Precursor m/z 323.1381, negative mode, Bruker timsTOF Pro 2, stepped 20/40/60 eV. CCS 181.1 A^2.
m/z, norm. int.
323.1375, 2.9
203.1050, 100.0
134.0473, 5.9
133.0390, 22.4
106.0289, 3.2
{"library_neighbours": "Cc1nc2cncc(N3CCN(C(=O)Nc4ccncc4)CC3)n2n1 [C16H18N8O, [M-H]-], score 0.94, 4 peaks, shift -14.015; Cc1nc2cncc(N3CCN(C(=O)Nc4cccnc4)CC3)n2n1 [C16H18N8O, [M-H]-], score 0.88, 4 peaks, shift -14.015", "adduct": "[M-H]-", "neutral_mass": "324.1447", "candidate_formulas": "C13H25ClN2O5 (+0.5 ppm), C15H16N8O (+2.1 ppm), C14H20N4O5 (+6.2 ppm), C9H21ClN8O3 (+8.8 ppm); 41 CHNOPSFCl formulas within 10 ppm", "formula": "C15H16N8O", "fragments": "203.1050 C9H11N6-; 134.0473 C5H4N5-; 133.0390 C7H5N2O-; 106.0289 C6H4NO-", "name": "N-(pyridin-3-yl)-4-{[1,2,4]triazolo[1,5-a]pyrazin-5-yl}piperazine-1-carboxamide", "smiles": "O=C(Nc1cccnc1)N1CCN(c2cncc3ncnn23)CC1"}
